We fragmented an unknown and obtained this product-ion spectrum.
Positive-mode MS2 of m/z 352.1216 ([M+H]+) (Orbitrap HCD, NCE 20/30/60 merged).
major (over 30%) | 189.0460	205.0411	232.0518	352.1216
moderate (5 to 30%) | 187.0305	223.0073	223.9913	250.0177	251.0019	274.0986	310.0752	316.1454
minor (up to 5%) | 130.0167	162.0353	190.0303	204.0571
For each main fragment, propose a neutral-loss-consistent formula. 316.1454 C17H19FN3O2+; 250.0177 C11H6ClFN3O+; 232.0518 C11H7FN3O2+; 223.0073 C10H5ClFN2O+; 189.0460 C10H6FN2O+. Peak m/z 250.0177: C11H6ClFN3O+. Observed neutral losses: ClH (hydrogen chloride) to 316.1454. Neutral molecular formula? C17H19ClFN3O2. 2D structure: CC(C)N(C(=O)c1cc(F)ccc1Oc1cncnc1Cl)C(C)C.
